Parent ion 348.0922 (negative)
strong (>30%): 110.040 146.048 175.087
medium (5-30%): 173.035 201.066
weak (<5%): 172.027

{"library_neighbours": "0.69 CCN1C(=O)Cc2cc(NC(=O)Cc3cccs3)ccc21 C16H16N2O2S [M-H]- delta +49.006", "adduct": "[M+Cl]-", "candidate_formulas": "C17H16FN3O2 (+0.5 ppm), C9H17F6N3O2 (+1.0 ppm), C14H20ClF4N (+2.4 ppm); 19 CHNOPSFCl formulas within 5 ppm", "formula": "C17H16FN3O2", "fragments": "110.040 C6H5FN-", "smiles": "CCN1C(=O)Cc2cc(NC(=O)Nc3ccc(F)cc3)ccc21", "instrument": "Orbitrap ID-X", "collision_energy": "NCE 60%"}
